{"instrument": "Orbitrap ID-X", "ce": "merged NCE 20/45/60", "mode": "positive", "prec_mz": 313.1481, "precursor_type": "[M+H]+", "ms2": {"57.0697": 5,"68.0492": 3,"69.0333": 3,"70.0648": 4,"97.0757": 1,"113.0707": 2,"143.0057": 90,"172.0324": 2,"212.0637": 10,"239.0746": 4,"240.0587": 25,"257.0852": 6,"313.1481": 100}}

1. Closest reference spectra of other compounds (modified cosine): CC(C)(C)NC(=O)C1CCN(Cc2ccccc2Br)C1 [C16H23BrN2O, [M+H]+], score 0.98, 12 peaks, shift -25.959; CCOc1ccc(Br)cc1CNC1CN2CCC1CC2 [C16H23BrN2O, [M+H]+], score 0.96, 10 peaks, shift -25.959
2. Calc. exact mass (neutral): 312.1405
3. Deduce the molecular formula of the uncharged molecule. C16H22ClFN2O
4. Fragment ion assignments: 257.0852 C12H15ClFN2O+, 240.0587 C12H12ClFNO+, 239.0746 C12H13ClFN2+, 212.0637 C11H12ClFN+, 143.0057 C7H5ClF+, 70.0648 C4H8N+, 69.0333 C4H5O+, 57.0697 C4H9+
5. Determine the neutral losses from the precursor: C4H8 (butene) to 257.0852
6. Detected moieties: amide; tertiary amine; benzene ring; pyrrolidine; aryl fluoride; aryl chloride
7. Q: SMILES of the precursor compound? c1(CN2CCC(C(=O)NC(C)(C)C)C2)c(F)cccc1Cl
